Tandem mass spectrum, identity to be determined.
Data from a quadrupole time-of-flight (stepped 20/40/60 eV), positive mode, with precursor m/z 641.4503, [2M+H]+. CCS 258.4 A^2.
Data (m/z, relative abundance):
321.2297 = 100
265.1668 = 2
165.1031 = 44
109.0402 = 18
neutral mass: 320.2212
precursor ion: C34H57N8O4+
fragments: 321.2297 C17H29N4O2+, 165.1031 C9H13N2O+, 109.0402 C5H5N2O+
formula: C17H28N4O2
rdbe: 6
groups: amide, tertiary amine, piperazine, pyrazole
smiles: Cc1nn(C(C)(C)C)cc1C(=O)N1CCN(C)C2(CCOC2)C1
